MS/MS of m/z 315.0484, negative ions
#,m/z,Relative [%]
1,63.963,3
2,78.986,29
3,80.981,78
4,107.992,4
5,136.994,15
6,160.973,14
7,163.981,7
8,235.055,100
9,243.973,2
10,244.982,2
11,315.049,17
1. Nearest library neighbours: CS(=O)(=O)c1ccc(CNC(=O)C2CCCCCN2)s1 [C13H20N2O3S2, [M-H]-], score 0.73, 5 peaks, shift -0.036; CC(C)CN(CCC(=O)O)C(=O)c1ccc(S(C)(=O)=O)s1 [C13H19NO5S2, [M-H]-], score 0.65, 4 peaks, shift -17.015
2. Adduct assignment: [M-H]-
3. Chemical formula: C12H16N2O4S2
4. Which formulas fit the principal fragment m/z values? 235.055 C11H11N2O2S-, 80.981 C4HS-, 78.986 CH3O2S-
5. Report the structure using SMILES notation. CS(=O)(=O)c1cc(C(=O)NCC(=O)N2CCCC2)cs1
6. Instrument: Bruker timsTOF Pro 2
7. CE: 20/40/60 eV combined
8. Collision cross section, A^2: 177.3
